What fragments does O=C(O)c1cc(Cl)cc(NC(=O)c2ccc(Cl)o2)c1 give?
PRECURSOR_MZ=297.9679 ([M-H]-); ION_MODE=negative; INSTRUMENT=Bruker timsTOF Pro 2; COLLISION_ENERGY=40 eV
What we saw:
(65.0022 200) <C4HO->
(116.0128 197) <C7H2NO->
(151.9905 979) <C7H3ClNO->
(154.0299 999)
(170.0020 456) <C7H5ClNO2->
(182.0251 339) <C11H4NO2->
(195.9856 188)
(218.0020 587) <C11H5ClNO2->
